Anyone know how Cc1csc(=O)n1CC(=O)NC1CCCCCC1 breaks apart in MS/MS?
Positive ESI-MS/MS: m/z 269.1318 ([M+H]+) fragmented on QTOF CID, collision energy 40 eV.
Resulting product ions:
73.010 / 190
97.101 / 23
100.022 / 999
128.017 / 839
156.011 / 96
CCS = 164.1
